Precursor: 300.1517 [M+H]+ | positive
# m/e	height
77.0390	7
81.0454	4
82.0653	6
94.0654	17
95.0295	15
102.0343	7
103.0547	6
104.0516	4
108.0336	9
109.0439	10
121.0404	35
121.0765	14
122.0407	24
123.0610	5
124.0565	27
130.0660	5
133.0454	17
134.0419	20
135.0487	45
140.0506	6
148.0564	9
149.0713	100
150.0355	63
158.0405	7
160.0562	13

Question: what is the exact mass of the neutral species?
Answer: 299.1434
Question: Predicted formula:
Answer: C17H18FN3O
Question: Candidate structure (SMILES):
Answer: O=C(c1cnn2c1CCCC2)N1CCCc2cc(F)ccc21
Question: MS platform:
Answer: Bruker timsTOF Pro 2
Question: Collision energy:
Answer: 60 eV
